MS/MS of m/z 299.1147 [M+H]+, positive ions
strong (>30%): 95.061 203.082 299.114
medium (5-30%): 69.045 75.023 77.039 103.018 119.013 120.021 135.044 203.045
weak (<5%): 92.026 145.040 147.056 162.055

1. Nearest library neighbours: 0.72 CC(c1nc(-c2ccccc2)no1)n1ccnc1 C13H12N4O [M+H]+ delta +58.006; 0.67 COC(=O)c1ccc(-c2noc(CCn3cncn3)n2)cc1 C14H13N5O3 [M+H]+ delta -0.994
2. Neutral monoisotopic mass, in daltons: 298.1066
3. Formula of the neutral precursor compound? C15H14N4O3
4. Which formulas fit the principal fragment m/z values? 203.082 C11H11N2O2+, 103.018 C7H3O+, 95.061 C5H7N2+
5. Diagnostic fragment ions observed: 77.039 = phenyl
6. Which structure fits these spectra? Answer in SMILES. COC(=O)c1ccc(-c2noc(C(C)n3ccnc3)n2)cc1
7. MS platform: Bruker timsTOF Pro 2
8. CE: 20/40/60 eV combined
9. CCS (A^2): 180.4
